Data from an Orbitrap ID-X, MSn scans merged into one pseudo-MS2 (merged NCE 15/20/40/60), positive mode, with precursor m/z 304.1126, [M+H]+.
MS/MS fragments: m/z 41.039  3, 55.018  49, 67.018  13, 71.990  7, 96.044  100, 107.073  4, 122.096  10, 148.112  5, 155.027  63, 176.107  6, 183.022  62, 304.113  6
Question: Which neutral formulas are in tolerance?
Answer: C12H15F6NO (-1.5 ppm), C8H17N9S2 (+1.6 ppm), C7H19ClFN7OS (+2.9 ppm), C9H19F2N3O4S (-3.7 ppm), C15H17N3O2S (+3.9 ppm); 22 CHNOPSFCl formulas within 5 ppm
Question: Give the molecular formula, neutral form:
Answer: C15H17N3O2S
Question: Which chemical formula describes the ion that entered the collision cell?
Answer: C15H18N3O2S+
Question: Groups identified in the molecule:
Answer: amide, thiophene
Question: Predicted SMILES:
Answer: C1CC(NC(=O)c2cccs2)CCC1Oc1cnccn1
